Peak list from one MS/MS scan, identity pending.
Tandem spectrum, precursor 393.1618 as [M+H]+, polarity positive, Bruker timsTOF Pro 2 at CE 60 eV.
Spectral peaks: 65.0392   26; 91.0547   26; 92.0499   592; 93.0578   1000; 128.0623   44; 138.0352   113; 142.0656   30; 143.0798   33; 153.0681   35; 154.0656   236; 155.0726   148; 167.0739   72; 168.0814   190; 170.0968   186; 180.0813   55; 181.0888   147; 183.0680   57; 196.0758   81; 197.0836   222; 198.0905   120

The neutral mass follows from [M+H]+ as 393.1618 - 1.0073 = 392.1545 Da.
Of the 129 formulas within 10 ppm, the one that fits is C23H21FN2O3 (+2.3 ppm, RDBE 14).
Here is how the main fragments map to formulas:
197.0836 C13H11NO+, loss of C10H11FNO2
170.0968 C12H12N+, loss of C11H10FNO3
168.0814 C9H11FNO+, loss of C14H11NO2
155.0726 C11H9N+, loss of C12H13FNO3
154.0656 C11H8N+, loss of C12H14FNO3
93.0578 C6H7N+, loss of C17H15FNO3
92.0499 C6H6N+, loss of C17H16FNO3
Substructure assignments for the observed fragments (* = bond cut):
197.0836 *Cc1cccc(OCc2cccnc2)c1
168.0814 *N1CC(C)Oc2cc(F)ccc21
93.0578 *Cc1cccnc1
92.0499 *Cc1cccnc1
Assigned: 1-(7-fluoro-2-methyl-3,4-dihydro-2H-1,4-benzoxazin-4-yl)-2-{3-[(pyridin-3-yl)methoxy]phenyl}ethan-1-one / C23H21FN2O3 / CC1CN(C(=O)Cc2cccc(OCc3cccnc3)c2)c2ccc(F)cc2O1
